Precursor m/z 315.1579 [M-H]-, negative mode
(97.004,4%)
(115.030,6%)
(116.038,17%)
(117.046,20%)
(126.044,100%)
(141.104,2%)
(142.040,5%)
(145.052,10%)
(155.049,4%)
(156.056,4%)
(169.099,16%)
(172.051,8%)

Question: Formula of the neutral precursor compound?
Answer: C15H20N6O2
Question: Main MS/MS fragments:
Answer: 169.099 C8H13N2O2-; 156.056 C9H6N3-; 145.052 C7H5N4-
Question: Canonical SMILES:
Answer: C(=O)(NC(C(=O)NCC)C(C)C)c1cncc(-n2ccnn2)c1
Question: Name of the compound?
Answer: (2S)-N-ethyl-3-methyl-2-{[5-(1H-1,2,3-triazol-1-yl)pyridin-3-yl]formamido}butanamide
Question: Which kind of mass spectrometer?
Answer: Bruker timsTOF Pro 2
Question: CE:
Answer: 40 eV
Question: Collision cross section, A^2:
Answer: 179.5
